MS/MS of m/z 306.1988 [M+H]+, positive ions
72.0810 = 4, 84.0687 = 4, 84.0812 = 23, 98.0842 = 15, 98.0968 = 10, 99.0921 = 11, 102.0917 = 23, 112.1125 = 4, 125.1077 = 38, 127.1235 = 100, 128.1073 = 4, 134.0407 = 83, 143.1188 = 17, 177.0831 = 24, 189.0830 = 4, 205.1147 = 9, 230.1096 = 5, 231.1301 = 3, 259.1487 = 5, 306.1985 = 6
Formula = C17H24FN3O
Groups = alcohol; tertiary amine; nitrile; benzene ring; piperazine; aryl fluoride
Smiles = C1C(CC)N(CC(C)O)CCN1Cc1ccc(F)cc1C#N
Instrument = Bruker timsTOF Pro 2
Collision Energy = 40 eV
